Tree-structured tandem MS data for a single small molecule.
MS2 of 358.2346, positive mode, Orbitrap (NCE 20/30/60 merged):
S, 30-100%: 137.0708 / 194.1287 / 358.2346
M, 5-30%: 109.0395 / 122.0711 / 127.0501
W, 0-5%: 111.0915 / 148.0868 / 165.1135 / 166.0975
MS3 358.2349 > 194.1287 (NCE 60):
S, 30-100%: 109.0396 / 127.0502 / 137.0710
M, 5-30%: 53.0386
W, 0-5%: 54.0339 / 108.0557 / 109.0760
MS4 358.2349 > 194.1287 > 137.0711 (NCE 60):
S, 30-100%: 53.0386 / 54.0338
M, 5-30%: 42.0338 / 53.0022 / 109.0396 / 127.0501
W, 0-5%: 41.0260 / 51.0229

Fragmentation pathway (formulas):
C18H28N7O+ -(C8H12N4)-> C10H16N3O+ -(C3H7N)-> C7H9N2O+
- Adduct: [M+H]+
- What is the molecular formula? C18H27N7O
- Structural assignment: CCn1nc(C)cc1C(=O)NCCCN1CCN(c2ncccn2)CC1
